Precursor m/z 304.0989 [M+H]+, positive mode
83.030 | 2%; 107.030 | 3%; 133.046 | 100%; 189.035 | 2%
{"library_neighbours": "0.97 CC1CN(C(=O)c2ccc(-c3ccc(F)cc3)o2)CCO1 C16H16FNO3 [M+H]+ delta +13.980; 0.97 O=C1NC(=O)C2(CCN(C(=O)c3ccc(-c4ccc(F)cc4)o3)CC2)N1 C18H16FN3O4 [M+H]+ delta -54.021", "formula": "C16H14FNO4", "groups": "carboxylic acid, amide, benzene ring, furan, aryl fluoride", "smiles": "O=C(NC(C(=O)O)C1CC1)c1ccc(-c2ccc(F)cc2)o1", "instrument": "Bruker timsTOF Pro 2", "collision_energy": "60 eV", "ccs": "170.0"}
